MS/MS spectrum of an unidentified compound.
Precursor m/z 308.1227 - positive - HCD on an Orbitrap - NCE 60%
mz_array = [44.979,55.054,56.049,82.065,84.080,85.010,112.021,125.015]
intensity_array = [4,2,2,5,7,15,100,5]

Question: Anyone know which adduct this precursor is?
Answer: [M+H]+
Question: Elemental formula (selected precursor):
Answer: C15H19FN3OS+
Question: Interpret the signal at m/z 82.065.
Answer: C5H8N+
Question: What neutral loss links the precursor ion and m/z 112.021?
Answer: C10H13FN2O
Question: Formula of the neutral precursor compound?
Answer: C15H18FN3OS
Question: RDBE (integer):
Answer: 8
Question: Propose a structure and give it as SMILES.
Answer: Cc1ncsc1CN1CCC(COc2ccc(F)cn2)C1
